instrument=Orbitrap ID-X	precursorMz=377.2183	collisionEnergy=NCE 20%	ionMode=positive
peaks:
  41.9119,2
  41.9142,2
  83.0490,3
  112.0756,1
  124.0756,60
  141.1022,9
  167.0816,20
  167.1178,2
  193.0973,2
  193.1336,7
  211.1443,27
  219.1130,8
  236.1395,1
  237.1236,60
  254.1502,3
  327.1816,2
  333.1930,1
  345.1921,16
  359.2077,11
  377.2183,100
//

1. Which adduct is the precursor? [M+H]+
2. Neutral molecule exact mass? 376.2111
3. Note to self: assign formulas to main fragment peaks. 359.2077 C19H27N4O3+; 345.1921 C18H25N4O3+; 237.1236 C12H17N2O3+; 219.1130 C12H15N2O2+; 211.1443 C11H19N2O2+; 167.0816 C8H11N2O2+; 141.1022 C7H13N2O+; 124.0756 C7H10NO+
4. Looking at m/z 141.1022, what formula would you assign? C7H13N2O+
5. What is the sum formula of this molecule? C19H28N4O4
6. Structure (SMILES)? COCCn1nc2c(c1C(=O)NCCc1nc(C)oc1C)CC(C)OC2C
